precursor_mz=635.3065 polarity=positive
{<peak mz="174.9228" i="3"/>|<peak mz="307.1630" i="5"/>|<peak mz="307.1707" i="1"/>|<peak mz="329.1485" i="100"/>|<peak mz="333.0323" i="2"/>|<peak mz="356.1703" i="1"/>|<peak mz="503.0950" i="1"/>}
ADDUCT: [2M+Na]+
FORMULA: C16H22N2O4
PRECURSOR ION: C32H44N4NaO8+
INSTRUMENT: Bruker timsTOF Pro 2
COLLISION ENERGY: stepped 20/40/60 eV
CCS: 249.5
